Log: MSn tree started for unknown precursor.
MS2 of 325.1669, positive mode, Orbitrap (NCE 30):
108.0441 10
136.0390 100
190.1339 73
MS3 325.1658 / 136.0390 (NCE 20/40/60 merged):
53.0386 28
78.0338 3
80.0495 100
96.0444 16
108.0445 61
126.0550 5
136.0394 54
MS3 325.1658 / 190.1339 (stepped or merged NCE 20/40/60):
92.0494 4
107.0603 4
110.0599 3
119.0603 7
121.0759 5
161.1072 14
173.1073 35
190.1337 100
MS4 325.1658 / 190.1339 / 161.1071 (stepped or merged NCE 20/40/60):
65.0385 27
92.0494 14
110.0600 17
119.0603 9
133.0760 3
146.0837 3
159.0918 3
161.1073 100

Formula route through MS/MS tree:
C18H21N4O2+, minus C11H15N3 gives C7H6NO2+
C18H21N4O2+, minus C7H5NO2 gives C11H16N3+, minus CH3N gives C10H13N2+
Adduct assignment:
[M+H]+
Formula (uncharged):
C18H20N4O2
Best-matching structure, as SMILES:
O=C(Cn1ccccc1=O)N1Cc2ncccc2N2CCCC2C1
